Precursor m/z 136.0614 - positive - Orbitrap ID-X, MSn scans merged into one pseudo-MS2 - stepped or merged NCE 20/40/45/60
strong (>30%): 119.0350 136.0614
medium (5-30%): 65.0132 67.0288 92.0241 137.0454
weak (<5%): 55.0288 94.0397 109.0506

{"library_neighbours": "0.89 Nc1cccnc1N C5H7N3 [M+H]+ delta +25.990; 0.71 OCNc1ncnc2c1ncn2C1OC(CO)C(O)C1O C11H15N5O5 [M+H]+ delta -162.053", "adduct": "[M+H]+", "candidate_formulas": "C5H5N5 (-2.8 ppm)", "formula": "C5H5N5", "neutral_losses": "H3N (ammonia) to 119.0350", "rdbe": "6", "class": "Imidazopyrimidines / Purines and purine derivatives", "smiles": "Nc1ncnc2nc[nH]c12", "name": "adenine", "reported_from": "Homo sapiens, Escherichia coli, among others"}
